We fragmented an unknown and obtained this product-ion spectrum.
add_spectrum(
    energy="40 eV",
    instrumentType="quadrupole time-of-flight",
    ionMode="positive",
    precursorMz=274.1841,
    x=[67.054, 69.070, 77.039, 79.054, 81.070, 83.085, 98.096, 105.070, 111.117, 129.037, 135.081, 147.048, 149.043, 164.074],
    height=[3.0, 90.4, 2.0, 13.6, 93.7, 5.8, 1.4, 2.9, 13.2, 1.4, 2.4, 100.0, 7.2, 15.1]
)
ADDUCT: [M+H]+
FORMULA: C14H27NO2S
GROUPS: secondary amine
NAME: 4-{[(2-ethylcyclohexyl)amino]methyl}-1lambda6-thiane-1,1-dione
SMILES: CCC1CCCCC1NCC1CCS(=O)(=O)CC1
